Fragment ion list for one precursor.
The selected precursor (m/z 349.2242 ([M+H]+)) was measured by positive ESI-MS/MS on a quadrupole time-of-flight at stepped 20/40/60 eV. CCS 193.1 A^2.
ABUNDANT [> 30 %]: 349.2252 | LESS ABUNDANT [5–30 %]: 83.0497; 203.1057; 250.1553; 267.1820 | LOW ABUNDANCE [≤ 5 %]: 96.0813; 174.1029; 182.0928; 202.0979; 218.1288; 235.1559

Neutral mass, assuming [M+H]+: 349.2242 - 1.0073 = 348.2169 Da.
Filtering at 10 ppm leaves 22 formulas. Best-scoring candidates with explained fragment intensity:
C11H28N10OS +0.3 ppm, 87%
C18H28N4O3 +2.2 ppm, 100%
C11H25FN10O2 +6.7 ppm, 91%
C14H24N10O +10.0 ppm, 100%
Peak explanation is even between C18H28N4O3 and C14H24N10O. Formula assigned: C18H28N4O3 (+2.2 ppm, RDBE 7).
Breaking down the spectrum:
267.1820 C13H23N4O2+, loss of C5H6O
250.1553 C13H20N3O2+, loss of C5H9NO
174.1029 C10H12N3+, loss of C8H17NO3
83.0497 C5H7O+, loss of C13H22N4O2
Fragments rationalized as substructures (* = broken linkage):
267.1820 *NC1CN(c2cc(OC)nc(COC)n2)CC1(C)C
250.1553 *C1CN(c2cc(OC)nc(COC)n2)CC1(C)C
83.0497 *C(=O)C1CC1C
Spectrum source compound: COCc1nc(OC)cc(N2CC(NC(=O)C3CC3C)C(C)(C)C2)n1, C18H28N4O3.
